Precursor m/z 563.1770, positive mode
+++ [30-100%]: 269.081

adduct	[M+H]+
formula	C27H30O13
fragments	269.081 C16H13O4+
np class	Shikimates and Phenylpropanoids / Isoflavonoids / Isoflavones
smiles	OC1(CO)COC(OC2C(Oc3ccc4c(=O)c(-c5ccc(OC)cc5)coc4c3)OC(CO)C(O)C2O)C1O
name	Glycyroside
reported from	Spatholobus suberectus, Glycyrrhiza uralensis
instrument	Orbitrap ID-X
collision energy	30% (normalized)
